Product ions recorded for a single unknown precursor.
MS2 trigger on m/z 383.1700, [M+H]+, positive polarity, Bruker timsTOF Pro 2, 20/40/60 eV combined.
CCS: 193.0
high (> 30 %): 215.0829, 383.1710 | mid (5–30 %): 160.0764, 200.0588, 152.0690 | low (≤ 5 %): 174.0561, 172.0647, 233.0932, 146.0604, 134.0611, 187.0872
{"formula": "C18H21F3N4O2", "smiles": "COc1cccc(-c2nc(C(=O)NC3CCN(CC(F)(F)F)C3)c(C)[nH]2)c1", "name": "2-(3-methoxyphenyl)-5-methyl-N-[1-(2,2,2-trifluoroethyl)pyrrolidin-3-yl]-1H-imidazole-4-carboxamide"}
